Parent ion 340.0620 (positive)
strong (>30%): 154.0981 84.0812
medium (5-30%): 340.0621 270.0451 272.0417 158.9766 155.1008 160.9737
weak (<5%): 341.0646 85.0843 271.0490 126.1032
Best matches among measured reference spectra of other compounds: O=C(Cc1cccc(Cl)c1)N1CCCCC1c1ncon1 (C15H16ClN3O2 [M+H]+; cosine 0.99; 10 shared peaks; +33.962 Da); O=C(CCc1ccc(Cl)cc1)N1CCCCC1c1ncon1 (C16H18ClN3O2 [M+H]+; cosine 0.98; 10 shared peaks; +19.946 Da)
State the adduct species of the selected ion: [M+H]+
What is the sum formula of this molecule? C15H15Cl2N3O2
Write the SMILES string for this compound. O=C(Cc1cccc(Cl)c1Cl)N1CCCCC1c1ncon1
Which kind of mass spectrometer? Bruker timsTOF Pro 2
Energy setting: 20 eV
CCS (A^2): 171.3
